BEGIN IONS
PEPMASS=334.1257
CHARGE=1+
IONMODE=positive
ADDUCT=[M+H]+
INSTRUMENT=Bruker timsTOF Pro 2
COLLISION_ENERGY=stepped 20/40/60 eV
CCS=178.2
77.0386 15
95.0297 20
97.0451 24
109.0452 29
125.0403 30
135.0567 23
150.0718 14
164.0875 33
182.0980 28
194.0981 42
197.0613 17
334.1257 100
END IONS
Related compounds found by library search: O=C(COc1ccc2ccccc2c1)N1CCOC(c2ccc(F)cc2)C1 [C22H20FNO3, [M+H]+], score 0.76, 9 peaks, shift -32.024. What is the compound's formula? C18H17F2NO3. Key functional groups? amide, benzene ring, morpholine, aryl fluoride. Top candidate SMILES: O=C(COc1ccccc1F)N1CCOC(c2ccc(F)cc2)C1.
